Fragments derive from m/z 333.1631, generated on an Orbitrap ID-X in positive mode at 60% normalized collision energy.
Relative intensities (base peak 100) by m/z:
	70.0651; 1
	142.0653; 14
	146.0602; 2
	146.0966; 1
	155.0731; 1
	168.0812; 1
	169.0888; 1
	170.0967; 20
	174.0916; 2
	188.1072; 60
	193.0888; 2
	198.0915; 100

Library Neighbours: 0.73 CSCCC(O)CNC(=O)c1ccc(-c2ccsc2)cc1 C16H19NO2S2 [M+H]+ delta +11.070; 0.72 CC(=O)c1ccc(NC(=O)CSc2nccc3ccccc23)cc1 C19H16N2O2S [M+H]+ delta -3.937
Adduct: [M+H]+
Formula: C18H24N2O2S
Smiles: CSCCC(CO)NC(=O)c1ccc2[nH]c3c(c2c1)CCCC3
Name: EiM08-40300
